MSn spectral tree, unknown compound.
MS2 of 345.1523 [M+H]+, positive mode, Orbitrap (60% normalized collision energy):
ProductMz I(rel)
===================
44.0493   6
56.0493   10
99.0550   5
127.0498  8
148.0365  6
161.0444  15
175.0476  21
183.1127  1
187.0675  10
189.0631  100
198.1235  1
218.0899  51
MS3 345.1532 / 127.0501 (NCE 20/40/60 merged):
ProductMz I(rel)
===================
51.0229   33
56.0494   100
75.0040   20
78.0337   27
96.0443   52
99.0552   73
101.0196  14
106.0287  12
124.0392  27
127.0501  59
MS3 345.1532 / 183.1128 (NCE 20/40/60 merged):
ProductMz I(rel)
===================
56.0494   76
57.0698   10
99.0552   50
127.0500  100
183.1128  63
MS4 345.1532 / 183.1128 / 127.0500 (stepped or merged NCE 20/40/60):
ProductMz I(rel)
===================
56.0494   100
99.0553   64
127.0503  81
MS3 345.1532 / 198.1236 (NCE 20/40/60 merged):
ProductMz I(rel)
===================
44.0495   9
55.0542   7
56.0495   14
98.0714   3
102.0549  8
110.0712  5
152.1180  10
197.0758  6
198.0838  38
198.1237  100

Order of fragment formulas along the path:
C15H20F3N4O2+, minus C10H13F3N2 gives C5H7N2O2+
C15H20F3N4O2+, minus C6H5F3N2 gives C9H15N2O2+, minus C4H8 gives C5H7N2O2+
C15H20F3N4O2+, minus C6H4F3N gives C9H16N3O2+
Elemental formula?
C15H19F3N4O2
Connectivity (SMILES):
CC(C)CNC(=O)N1CCN(c2ccnc(C(F)(F)F)c2)C(=O)C1
